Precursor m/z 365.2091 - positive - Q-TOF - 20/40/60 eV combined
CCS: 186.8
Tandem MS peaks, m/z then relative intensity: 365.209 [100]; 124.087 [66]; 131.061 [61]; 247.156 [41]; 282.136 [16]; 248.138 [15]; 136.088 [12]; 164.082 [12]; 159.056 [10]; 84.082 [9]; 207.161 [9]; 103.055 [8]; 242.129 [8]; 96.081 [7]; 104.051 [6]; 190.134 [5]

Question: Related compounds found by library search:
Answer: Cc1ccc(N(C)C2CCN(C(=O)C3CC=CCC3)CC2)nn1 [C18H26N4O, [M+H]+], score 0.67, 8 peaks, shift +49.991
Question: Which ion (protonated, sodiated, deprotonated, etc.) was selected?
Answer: [M+H]+
Question: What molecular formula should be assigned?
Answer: C20H24N6O
Question: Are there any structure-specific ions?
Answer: 84.082 = tetrahydropyridinium (piperidine type)
Question: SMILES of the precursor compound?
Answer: C1CCC(c2nnc3n2CCCC3)N(C(=O)Cn2cc3ccccc3n2)C1
